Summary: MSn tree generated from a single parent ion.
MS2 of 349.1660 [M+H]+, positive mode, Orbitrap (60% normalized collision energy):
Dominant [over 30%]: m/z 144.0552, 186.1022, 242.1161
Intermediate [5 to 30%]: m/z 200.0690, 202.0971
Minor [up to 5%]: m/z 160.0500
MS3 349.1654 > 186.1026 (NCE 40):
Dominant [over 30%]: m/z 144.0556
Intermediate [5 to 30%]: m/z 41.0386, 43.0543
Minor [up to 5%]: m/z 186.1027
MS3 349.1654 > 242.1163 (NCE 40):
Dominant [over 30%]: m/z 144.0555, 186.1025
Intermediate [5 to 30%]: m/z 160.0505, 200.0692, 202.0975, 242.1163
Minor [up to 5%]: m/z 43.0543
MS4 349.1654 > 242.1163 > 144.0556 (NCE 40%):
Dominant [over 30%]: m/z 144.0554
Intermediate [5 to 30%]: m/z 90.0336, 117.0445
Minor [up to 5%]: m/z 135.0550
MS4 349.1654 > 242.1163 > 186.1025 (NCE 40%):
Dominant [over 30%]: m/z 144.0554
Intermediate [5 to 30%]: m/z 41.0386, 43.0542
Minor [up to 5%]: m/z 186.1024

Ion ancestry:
C20H21N4O2+ -(C7H7O)-> C13H14N4O+
Which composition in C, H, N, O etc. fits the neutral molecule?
C20H20N4O2
In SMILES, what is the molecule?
CCCn1cnc2cc(-c3noc(COc4cccc(C)c4)n3)ccc21
Name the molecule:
5-{5-[(3-METHYLPHENOXY)METHYL]-1,2,4-OXADIAZOL-3-YL}-1-PROPYL-1H-1,3-BENZODIAZOLE
